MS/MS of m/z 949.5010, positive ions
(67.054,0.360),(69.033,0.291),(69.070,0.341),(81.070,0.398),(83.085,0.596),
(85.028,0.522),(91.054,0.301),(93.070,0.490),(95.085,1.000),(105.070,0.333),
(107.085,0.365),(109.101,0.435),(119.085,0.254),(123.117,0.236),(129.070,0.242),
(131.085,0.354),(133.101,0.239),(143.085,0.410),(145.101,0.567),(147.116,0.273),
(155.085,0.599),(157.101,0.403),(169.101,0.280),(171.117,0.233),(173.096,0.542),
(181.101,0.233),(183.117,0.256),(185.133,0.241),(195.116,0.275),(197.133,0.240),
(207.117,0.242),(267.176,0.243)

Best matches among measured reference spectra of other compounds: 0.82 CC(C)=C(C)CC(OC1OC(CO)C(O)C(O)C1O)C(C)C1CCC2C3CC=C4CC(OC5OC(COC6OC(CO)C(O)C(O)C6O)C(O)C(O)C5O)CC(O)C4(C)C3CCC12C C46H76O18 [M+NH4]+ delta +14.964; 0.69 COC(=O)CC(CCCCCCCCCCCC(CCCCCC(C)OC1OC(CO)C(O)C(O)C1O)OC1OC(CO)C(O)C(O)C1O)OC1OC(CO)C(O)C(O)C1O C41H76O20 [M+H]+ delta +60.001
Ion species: [M+H]+
Empirical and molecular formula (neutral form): C46H76O20
Seeing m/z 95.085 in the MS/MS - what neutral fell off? C39H66O20
Groups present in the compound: alcohol; glycoside; epoxide; steroid-type tetracycle
Q: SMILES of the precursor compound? CC(C)=C(C)CC(O)C(C)C1CCC2C3C4OC4C4(O)CC(OC5OC(CO)C(OC6OC(CO)C(OC7OC(CO)C(O)C(O)C7O)C(O)C6O)C(O)C5O)CC(O)C4(C)C3CCC12C
Which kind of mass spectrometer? Orbitrap ID-X
Which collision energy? 60% (normalized)
